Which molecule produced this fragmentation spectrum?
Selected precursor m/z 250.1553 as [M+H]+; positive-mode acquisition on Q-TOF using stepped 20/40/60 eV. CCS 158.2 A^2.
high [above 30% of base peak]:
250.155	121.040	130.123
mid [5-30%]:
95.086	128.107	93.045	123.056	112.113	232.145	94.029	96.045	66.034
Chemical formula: C13H19N3O2
Structure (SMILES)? CCC1(CO)CCCN1C(=O)c1cncnc1C
